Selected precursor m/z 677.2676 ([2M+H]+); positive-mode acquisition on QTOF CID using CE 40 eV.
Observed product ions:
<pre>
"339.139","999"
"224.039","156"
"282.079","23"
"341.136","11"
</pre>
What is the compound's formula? C16H22N2O4S. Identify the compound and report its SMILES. CC1CN(C(=O)c2ccc(S(=O)(=O)NC3CC3)cc2)CCCO1.
